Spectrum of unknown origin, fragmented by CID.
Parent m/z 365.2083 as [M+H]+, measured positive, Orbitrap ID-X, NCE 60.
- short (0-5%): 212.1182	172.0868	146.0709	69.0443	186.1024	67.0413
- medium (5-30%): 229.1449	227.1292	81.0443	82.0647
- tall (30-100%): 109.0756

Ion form [M+H]+; neutral M computed as 365.2083 - 1.0073 = 364.2010.
Entry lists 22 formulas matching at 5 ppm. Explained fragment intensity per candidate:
C20H24N6O -0.4 ppm, 100%
C17H25FN6O2 -3.5 ppm, 100%
C18H29N4O2P -4.9 ppm, 100%
Parsimony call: C20H24N6O (-0.4 ppm, RDBE 12) beats C17H25FN6O2, which covers the fragments equally but needs more heteroatom kinds.
Diagnostic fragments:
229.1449 C13H17N4+, loss of C7H8N2O
227.1292 C13H15N4+, loss of C7H10N2O
212.1182 C13H14N3+, loss of C7H11N3O
109.0756 C6H9N2+, loss of C14H16N4O
82.0647 C5H8N+, loss of C15H17N5O
Parts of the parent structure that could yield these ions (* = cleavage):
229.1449 *N1CCC(c2nc(-c3ccccc3)n[nH]2)CC1
227.1292 *N1CCC(c2nc(-c3ccccc3)n[nH]2)CC1
212.1182 *CCC(CC*)c1nc(-c2ccccc2)n[nH]1
109.0756 *C(C)(C)c1cnc[nH]1
Structure: CC(C)(C(=O)N1CCC(c2nc(-c3ccccc3)n[nH]2)CC1)c1cnc[nH]1 (C20H24N6O).
